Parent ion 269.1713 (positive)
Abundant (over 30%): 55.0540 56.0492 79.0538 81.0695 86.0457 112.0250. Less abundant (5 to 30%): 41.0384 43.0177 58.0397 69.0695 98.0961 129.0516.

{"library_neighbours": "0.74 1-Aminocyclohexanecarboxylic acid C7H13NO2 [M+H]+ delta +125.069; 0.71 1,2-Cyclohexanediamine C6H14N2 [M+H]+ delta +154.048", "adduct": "[M+H]+", "formula": "C11H20N6O2", "precursor_ion": "C11H21N6O2+", "fragments": "129.0516 C2H5N6O+; 112.0250 C2H2N5O+; 98.0961 C6H12N+; 86.0457 CH4N5+; 81.0695 C6H9+; 79.0538 C6H7+; 56.0492 C3H6N+; 55.0540 C4H7+", "smiles": "CCC1OCCC1NC(=O)Nc1nnn(C(C)C)n1", "instrument": "Orbitrap ID-X", "collision_energy": "60% (normalized)"}
